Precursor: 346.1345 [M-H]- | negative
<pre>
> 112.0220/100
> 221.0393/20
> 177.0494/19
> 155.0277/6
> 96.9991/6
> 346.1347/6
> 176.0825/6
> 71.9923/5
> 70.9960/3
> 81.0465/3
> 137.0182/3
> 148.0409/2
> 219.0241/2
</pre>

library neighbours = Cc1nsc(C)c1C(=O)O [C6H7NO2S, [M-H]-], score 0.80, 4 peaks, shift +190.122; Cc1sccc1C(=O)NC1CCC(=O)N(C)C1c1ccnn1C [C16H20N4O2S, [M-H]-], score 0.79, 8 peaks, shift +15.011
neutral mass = 347.1416
formula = C16H21N5O2S
smiles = Cc1nsc(C)c1C(=O)NC1CCC(=O)N(C)C1c1ccnn1C
instrument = Bruker timsTOF Pro 2
collision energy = 40 eV
ccs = 181.1
